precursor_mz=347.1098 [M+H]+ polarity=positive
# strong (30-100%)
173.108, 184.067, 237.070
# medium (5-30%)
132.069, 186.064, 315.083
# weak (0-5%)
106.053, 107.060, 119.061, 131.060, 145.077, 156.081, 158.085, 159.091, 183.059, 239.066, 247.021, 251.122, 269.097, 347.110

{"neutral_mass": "346.1021", "formula": "C14H22N2O4S2", "rdbe": "5", "groups": "methoxy, aniline nitrogen, sulfonamide, benzene ring", "smiles": "COC(CS(=O)(=O)Nc1ccccc1N=S(C)(C)=O)C1CC1", "instrument": "Bruker timsTOF Pro 2", "collision_energy": "20 eV", "ccs": "175.2"}
